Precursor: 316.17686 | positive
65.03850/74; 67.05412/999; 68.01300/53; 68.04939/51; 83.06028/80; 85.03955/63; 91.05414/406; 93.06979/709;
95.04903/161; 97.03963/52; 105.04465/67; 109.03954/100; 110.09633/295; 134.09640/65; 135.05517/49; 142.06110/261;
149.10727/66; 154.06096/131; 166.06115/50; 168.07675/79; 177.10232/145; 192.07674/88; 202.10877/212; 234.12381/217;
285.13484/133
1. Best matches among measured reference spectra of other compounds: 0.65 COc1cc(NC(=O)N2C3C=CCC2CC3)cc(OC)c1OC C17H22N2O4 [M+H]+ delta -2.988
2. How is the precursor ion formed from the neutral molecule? [M+H]+
3. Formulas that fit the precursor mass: C16H21N5O2 (+0.2 ppm), C16H29NOS2 (+1.7 ppm), C11H22ClN9 (+2.9 ppm), C10H27Cl2N7 (-2.9 ppm), C13H22FN5O3 (-3.4 ppm); 11 CHNOPSFCl formulas within 5 ppm
4. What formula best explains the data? C16H21N5O2
5. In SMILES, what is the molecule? c1nn(C2CC3CCC(C2)N3c2cc(=O)n(C)c(=O)[nH]2)cc1C
6. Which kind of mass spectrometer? Orbitrap ID-X
7. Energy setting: NCE 60%
